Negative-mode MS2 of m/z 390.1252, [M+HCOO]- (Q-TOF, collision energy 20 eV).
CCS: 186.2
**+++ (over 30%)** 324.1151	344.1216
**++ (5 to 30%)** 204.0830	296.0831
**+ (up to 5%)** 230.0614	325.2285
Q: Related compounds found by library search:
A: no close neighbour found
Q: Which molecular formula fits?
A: C18H17F2N3O2
Q: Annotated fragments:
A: 344.1216 C18H16F2N3O2-; 324.1151 C18H15FN3O2-; 204.0830 C12H11FNO-
Q: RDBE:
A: 11
Q: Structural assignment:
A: O=C(CNC(=O)C1(c2ccc(F)cc2F)CCC1)Nc1cccnc1
